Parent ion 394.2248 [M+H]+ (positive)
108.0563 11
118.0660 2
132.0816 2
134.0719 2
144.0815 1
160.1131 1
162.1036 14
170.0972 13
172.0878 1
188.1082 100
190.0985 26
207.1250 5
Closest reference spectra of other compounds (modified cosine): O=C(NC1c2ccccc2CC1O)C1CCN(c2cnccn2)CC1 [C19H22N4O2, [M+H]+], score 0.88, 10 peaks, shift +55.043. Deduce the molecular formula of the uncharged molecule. C22H27N5O2. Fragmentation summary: 207.1250 C10H15N4O+; 190.0985 C10H12N3O+; 188.1082 C12H14NO+; 170.0972 C12H12N+; 162.1036 C9H12N3+; 108.0563 C5H6N3+. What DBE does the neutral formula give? 12. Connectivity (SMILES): CC(NC(=O)C1CCN(c2cnccn2)CC1)c1cccc(N2CCCC2=O)c1. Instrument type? Bruker timsTOF Pro 2. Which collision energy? 40 eV. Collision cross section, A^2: 187.2.
